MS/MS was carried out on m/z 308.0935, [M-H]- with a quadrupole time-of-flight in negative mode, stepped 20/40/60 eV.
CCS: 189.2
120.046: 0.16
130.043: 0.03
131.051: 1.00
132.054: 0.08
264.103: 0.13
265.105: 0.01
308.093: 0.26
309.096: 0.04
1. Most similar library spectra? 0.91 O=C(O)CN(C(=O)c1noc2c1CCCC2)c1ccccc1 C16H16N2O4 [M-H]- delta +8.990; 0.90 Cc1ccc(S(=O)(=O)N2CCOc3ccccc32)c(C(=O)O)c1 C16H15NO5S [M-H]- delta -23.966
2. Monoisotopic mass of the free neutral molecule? 309.1001
3. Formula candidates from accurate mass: C18H15NO4 (+2.2 ppm), C9H14F3N7S (+7.9 ppm), C9H18F3NO7 (-8.9 ppm); 48 CHNOPSFCl formulas within 10 ppm
4. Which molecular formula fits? C18H15NO4
5. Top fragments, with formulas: 264.103 C17H14NO2-, 131.051 C9H7O-, 120.046 C7H6NO-
6. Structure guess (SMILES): O=C(O)c1ccc(C(=O)NCCc2cc3ccccc3o2)cc1
